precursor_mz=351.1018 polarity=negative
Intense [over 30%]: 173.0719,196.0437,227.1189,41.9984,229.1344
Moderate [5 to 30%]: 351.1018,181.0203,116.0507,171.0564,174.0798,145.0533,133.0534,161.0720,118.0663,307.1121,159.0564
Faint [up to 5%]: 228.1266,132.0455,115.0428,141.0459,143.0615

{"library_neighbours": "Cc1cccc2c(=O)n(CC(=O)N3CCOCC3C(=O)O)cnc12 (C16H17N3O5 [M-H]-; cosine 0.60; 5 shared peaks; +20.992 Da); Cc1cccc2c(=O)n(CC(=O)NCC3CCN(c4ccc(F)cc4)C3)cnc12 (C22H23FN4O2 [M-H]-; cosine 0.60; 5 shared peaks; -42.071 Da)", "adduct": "[M-H]-", "candidate_formulas": "C16H20N2O5S (-0.6 ppm), C11H19Cl2FN8 (-0.9 ppm), C10H21N6O4PS (+2.3 ppm), C9H23ClF2N6S2 (+2.4 ppm), C9H23ClFN4O5P (+3.4 ppm); 53 CHNOPSFCl formulas within 5 ppm", "formula": "C16H20N2O5S", "fragments": "229.1344 C14H17N2O-, 227.1189 C14H15N2O-, 196.0437 C9H10NO2S-, 173.0719 C10H9N2O-, 41.9984 CNO-", "smiles": "CS(=O)(=O)N1CCc2cc(C(=O)N3CCCC(C(=O)O)C3)ccc21", "instrument": "Orbitrap ID-X, MSn scans merged into one pseudo-MS2", "collision_energy": "NCE 20/40/45/60 merged"}
